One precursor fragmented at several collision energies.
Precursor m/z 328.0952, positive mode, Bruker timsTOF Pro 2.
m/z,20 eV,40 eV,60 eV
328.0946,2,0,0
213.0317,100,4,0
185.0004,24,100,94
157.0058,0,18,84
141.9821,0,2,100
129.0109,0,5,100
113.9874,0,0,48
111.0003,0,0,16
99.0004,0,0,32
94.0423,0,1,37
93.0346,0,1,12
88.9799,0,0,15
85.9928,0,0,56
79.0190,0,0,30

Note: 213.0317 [C10H10ClO3+] is the top peak at low CE, replaced by 129.0109 [C6H6ClO+] once the energy is high.
adduct: [M+H]+
formula: C15H18ClNO5
smiles: CCOc1c(Cl)cc(C(=O)N2CCCC2C(=O)O)cc1OC
